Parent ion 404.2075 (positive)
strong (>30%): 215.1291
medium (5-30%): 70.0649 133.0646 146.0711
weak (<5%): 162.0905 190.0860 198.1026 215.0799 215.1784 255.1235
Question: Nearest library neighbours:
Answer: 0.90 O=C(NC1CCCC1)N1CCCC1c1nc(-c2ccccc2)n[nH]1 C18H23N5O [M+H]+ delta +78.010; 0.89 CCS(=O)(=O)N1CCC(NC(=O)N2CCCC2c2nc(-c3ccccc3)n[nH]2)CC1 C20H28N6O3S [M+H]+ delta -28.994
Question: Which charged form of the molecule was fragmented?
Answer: [M+H]+
Question: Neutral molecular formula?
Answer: C23H25N5O2
Question: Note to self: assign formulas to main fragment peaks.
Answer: 215.1291 C12H15N4+, 146.0711 C8H8N3+, 70.0649 C4H8N+
Question: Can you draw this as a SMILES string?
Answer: Cc1cc(C)cc(C(=O)NCC(=O)N2CCCC2c2nc(-c3ccccc3)n[nH]2)c1
Question: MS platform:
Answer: Orbitrap ID-X
Question: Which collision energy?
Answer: 30% (normalized)
